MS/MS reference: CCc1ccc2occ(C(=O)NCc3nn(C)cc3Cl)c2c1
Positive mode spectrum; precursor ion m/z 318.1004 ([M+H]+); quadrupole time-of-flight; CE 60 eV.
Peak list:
[67.0425 2];
[87.9958 3];
[91.0548 55] C7H7+;
[101.0028 3];
[102.0107 3];
[102.0467 38] C8H6+;
[115.0546 87] C9H7+;
[117.0702 21] C9H9+;
[127.0548 3] C10H7+;
[129.0221 33] C5H6ClN2+;
[130.0417 87];
[145.0647 2] C10H9O+;
[158.0369 18];
[173.0602 100] C11H9O2+
